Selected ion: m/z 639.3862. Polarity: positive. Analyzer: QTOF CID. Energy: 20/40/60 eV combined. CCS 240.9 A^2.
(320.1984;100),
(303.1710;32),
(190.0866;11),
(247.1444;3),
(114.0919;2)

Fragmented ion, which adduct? [2M+H]+
Formula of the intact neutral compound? C17H25N3O3
Write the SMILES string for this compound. CCCNC(=O)c1cccc(C(=O)N2CCCOC(CN)C2)c1
